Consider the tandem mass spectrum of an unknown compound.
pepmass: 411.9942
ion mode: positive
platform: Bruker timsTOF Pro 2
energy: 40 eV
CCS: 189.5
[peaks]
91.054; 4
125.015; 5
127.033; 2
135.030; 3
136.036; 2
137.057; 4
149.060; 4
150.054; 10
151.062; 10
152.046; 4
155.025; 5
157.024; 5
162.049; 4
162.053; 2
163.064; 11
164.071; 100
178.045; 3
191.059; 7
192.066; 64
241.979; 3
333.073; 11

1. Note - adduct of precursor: [M+H]+
2. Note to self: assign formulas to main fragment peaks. 333.073 C17H16ClNO4+, 192.066 C10H10NO3+, 164.071 C9H10NO2+, 163.064 C9H9NO2+, 151.062 C8H9NO2+
3. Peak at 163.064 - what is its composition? C9H9NO2+
4. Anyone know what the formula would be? C17H15BrClNO4
5. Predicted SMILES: Cc1cc(OCC(=O)Nc2cc3c(cc2Br)OCCO3)ccc1Cl
6. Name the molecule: N-(7-bromo-2,3-dihydro-1,4-benzodioxin-6-yl)-2-(4-chloro-3-methylphenoxy)acetamide
